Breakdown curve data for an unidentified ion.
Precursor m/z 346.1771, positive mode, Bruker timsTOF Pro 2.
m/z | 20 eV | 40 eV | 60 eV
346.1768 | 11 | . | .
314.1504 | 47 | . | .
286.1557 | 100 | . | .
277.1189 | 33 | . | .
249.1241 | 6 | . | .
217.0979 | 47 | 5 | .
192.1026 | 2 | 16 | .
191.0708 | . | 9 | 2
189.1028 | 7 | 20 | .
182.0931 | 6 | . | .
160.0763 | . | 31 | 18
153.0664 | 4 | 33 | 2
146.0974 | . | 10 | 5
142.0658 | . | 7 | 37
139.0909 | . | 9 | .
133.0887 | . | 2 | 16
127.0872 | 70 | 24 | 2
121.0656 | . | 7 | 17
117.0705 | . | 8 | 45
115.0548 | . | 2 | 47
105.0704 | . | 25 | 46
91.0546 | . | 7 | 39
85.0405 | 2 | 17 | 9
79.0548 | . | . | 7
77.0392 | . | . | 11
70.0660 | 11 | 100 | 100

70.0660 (C4H8N+) becomes the base peak at high energy, while 286.1557 (C16H20N3O2+) holds that role at low energy.
Question: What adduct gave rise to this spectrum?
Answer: [M+H]+
Question: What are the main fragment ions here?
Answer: 314.1504 C17H20N3O3+; 286.1557 C16H20N3O2+; 277.1189 C14H17N2O4+; 217.0979 C12H13N2O2+; 192.1026 C11H14NO2+; 189.1028 C11H13N2O+; 160.0763 C10H10NO+; 153.0664 C7H9N2O2+
Question: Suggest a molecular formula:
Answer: C18H23N3O4
Question: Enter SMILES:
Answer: O(C)C(=O)C(C)(CNC(=O)N1CC(=O)N(C2CC2)C1)c1ccccc1
